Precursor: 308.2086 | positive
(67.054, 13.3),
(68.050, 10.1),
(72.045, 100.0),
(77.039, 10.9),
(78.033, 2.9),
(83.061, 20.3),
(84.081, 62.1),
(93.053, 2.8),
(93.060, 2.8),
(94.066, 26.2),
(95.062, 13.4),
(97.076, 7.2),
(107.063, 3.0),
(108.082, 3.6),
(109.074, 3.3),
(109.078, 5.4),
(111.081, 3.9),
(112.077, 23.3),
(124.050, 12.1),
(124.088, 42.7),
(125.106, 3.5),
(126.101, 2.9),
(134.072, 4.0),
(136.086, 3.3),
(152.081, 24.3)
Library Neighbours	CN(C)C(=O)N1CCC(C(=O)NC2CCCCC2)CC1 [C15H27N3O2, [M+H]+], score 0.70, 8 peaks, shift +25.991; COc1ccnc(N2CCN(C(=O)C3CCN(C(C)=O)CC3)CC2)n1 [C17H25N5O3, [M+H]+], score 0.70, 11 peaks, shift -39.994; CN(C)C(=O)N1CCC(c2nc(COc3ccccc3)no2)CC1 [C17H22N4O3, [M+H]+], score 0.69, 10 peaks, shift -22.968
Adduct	[M+H]+
Formula	C15H25N5O2
Diagnostic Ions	84.081 = tetrahydropyridinium (piperidine type)
Smiles	CCc1nn(C)cc1NC(=O)C1CCN(C(=O)N(C)C)CC1
Instrument	Bruker timsTOF Pro 2
Collision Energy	60 eV
Ccs	178.2
